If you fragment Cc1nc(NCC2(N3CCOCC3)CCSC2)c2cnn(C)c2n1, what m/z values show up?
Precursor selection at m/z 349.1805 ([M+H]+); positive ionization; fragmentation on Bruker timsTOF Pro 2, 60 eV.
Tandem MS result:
HIGH | 99.0266 [C5H7S+] 147.0672 [C7H7N4+]
MID | 65.0385 97.0115 [C5H5S+] 100.0760 [C5H10NO+] 140.1071 [C8H14NO+] 164.0932 [C7H10N5+] 176.0932 [C8H10N5+]
LOW | 70.0654 [C4H8N+] 84.0026 [C4H4S+] 101.0223 126.0916 [C7H12NO+] 149.0842 172.0806 [C8H14NOS+]
Collision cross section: 180.6
